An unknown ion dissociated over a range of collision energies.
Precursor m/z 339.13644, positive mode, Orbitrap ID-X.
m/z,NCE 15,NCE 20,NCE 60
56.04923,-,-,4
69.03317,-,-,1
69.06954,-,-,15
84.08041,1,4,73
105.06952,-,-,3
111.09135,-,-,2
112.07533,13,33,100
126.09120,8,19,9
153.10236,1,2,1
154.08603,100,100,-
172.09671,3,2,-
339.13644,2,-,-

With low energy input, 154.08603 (C8H12NO2+) is the prominent product ion; with high energy input, 112.07533 (C6H10NO+) is.
Adduct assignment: [M+H]+. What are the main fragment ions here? 154.08603 C8H12NO2+; 126.09120 C7H12NO+; 112.07533 C6H10NO+; 84.08041 C5H10N+; 69.06954 C5H9+. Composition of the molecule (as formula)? C16H22N2O4S. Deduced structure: CC(=O)N1CCCC(C(=O)NS(=O)(=O)c2ccc(C)c(C)c2)C1.
